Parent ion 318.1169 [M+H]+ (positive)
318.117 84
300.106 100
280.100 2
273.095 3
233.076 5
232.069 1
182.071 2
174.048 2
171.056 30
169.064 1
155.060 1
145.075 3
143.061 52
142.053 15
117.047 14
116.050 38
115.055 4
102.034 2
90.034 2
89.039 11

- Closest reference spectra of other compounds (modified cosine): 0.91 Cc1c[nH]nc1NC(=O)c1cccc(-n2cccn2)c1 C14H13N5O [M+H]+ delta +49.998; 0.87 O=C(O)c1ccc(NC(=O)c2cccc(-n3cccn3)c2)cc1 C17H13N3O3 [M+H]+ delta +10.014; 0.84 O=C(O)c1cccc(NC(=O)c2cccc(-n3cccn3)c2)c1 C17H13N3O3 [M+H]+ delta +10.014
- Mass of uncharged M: 317.1088
- Possible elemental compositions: C15H13F2N5O (+2.5 ppm), C13H18F2N3O2P (-2.7 ppm), C11H18F3NO6 (+3.2 ppm), C12H20ClN5OS (+6.0 ppm); 45 CHNOPSFCl formulas within 10 ppm
- State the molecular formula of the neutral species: C15H13F2N5O
- Determine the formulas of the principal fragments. 300.106 C15H12F2N5+; 171.056 C10H7N2O+; 143.061 C9H7N2+
- In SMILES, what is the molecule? O=C(Nc1ccn(CC(F)F)n1)c1cccc(-n2cccn2)c1
- Which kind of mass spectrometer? Bruker timsTOF Pro 2
- CE: 20/40/60 eV combined
- CCS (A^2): 175.3
